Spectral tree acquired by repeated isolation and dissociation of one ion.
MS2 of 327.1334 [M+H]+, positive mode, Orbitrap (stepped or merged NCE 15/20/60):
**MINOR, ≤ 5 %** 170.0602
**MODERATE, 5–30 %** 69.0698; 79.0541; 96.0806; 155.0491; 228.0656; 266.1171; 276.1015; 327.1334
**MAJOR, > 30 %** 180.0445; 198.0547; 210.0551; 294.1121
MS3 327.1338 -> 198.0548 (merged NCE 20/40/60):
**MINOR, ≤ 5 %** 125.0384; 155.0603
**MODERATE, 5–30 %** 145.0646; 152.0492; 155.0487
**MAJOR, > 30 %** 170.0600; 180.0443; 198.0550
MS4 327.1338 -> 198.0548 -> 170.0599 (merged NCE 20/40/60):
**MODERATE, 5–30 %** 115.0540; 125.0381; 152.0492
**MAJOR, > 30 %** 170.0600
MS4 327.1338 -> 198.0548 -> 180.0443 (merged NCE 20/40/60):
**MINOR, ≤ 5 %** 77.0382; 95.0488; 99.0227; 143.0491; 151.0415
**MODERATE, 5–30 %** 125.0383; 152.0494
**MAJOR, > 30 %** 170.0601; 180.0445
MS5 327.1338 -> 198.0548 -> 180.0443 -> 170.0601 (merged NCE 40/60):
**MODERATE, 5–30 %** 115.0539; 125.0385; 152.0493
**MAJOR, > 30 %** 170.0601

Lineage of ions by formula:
C18H19N2O4+ -(C6H11NO2)-> C12H8NO2+ -(CO)-> C11H8NO+
C18H19N2O4+ -(C6H11NO2)-> C12H8NO2+ -(H2O)-> C12H6NO+
{"formula": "C18H18N2O4", "class": "Isoquinolones and derivatives", "name": "scriptaid", "smiles": "O=C(CCCCCN1C(=O)c2cccc3cccc(c23)C1=O)NO"}
